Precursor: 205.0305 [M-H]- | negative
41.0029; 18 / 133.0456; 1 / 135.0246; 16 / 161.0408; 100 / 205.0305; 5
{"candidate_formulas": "C9H9F3S (+0.3 ppm), C11H7FO3 (-0.7 ppm), C6H8ClFN4O (+3.4 ppm); 7 CHNOPSFCl formulas within 5 ppm", "formula": "C11H7FO3", "fragments": "161.0408 C10H6FO-", "smiles": "O=C(O)c1occc1-c1ccc(F)cc1", "instrument": "Orbitrap ID-X", "collision_energy": "stepped or merged NCE 15/20/60"}
